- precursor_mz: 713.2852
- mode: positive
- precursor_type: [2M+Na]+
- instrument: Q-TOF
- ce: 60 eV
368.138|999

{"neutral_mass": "345.1477", "formula": "C21H19N3O2", "smiles": "O=C(NC1CCN(Cc2ccccc2)C1=O)c1nccc2ccccc12", "name": "N-(1-benzyl-2-oxopyrrolidin-3-yl)isoquinoline-1-carboxamide"}
